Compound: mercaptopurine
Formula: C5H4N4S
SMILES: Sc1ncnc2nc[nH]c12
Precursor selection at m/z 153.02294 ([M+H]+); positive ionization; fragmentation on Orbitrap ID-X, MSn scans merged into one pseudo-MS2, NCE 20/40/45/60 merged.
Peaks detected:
m/z 153.02308: 81 <C5H5N4S+>
m/z 126.01209: 21
m/z 119.03531: 100 <C5H3N4+>
m/z 92.02434: 26
m/z 79.02110: 27
m/z 65.01345: 31
m/z 60.98651: 27
m/z 48.00280: 18
